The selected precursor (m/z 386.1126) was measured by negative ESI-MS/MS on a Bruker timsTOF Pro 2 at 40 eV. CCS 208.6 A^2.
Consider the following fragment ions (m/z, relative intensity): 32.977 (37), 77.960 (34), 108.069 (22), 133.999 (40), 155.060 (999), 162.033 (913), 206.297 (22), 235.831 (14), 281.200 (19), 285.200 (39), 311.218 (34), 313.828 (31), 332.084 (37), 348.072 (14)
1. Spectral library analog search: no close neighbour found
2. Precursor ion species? [M-H]-
3. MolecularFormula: C20H16F3N3O2
4. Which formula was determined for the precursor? C20H15F3N3O2-
5. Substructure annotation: amide; benzene ring; trifluoromethyl
6. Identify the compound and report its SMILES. O=C(NCc1cccc(OCC(F)(F)F)c1)c1cnnc(-c2ccccc2)c1
